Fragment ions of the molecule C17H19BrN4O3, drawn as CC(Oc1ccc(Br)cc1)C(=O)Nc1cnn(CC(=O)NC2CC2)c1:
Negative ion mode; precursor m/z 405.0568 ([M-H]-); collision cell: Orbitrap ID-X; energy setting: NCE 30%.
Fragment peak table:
s 30-100% at m/z 170.9452 [C6H4BrO-] / 333.0373 [C14H14BrN4O-] / 234.9755.
m 5-30% at m/z 249.9991 [C10H9BrN3-] / 78.9186 [Br-] / 222.9875 / 268.9475.
